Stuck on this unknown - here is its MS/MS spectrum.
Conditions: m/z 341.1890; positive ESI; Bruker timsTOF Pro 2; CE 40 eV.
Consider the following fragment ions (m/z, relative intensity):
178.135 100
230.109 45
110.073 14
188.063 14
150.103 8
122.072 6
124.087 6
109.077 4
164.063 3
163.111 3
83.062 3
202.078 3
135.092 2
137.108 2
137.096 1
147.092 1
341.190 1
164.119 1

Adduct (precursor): [M+H]+. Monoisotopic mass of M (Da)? 340.1812. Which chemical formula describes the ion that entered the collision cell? C18H22FN6+. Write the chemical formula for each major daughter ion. 230.109 C13H13FN3+, 178.135 C10H16N3+, 110.073 C5H8N3+. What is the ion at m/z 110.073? C5H8N3+. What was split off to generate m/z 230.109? C5H9N3. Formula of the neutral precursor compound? C18H21FN6. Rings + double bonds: 11. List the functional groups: aniline nitrogen, benzene ring, piperidine, pyrazole, pyrimidine, aryl fluoride. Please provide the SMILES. Cc1cc(N2CCCC(Nc3ncnc4cccc(F)c34)C2)n(C)n1.
